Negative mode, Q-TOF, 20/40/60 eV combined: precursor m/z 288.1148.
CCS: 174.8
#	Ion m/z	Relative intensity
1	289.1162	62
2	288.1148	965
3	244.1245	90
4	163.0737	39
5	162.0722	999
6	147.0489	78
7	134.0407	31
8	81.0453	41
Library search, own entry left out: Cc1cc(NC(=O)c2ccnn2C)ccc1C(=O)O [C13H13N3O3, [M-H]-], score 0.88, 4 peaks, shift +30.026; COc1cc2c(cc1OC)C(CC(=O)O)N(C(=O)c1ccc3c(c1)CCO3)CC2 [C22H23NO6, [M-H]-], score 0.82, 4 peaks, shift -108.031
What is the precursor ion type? [M-H]-
Molecule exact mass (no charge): 289.1227
Possible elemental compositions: C15H16FN3O2 (-2.0 ppm), C7H18ClF2N7O (-3.0 ppm), C8H21F2N5S2 (+5.0 ppm), C12H17F2N3O3 (-6.0 ppm); 26 CHNOPSFCl formulas within 10 ppm
What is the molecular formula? C15H16FN3O2
Peak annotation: 244.1245 C14H15FN3-; 162.0722 C10H9FN-; 147.0489 C9H6FN-
Elucidated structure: Cn1ccnc1CN1CC(C(=O)O)Cc2cc(F)ccc21
